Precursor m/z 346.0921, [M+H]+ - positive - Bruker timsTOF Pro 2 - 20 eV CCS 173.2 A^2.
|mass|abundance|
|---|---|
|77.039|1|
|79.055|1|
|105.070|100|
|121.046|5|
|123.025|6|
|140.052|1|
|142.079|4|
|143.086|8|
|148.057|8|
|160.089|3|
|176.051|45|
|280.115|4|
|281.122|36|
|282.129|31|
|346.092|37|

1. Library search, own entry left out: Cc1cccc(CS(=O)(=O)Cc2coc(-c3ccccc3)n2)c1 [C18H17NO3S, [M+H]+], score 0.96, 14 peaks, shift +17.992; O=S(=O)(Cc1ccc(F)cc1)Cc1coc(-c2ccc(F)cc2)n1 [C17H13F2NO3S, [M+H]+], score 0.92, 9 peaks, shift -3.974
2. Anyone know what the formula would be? C18H16FNO3S
3. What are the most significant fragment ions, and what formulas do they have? 176.051 C10H7FNO+, 148.057 C9H7FN+
4. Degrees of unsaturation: 11
5. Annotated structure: Cc1cccc(CS(=O)(=O)Cc2coc(-c3ccc(F)cc3)n2)c1
